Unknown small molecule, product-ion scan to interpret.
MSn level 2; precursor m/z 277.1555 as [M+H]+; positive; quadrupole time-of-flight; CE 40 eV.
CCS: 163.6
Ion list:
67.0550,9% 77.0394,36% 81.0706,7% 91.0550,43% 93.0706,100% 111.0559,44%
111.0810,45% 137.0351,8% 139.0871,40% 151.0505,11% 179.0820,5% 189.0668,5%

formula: C15H20N2O3
smiles: CCOc1cccnc1NC(=O)C1OCC2CCCC21
name: rac-(1R,3aR,6aS)-N-(3-ethoxypyridin-2-yl)-hexahydro-1H-cyclopenta[c]furan-1-carboxamide
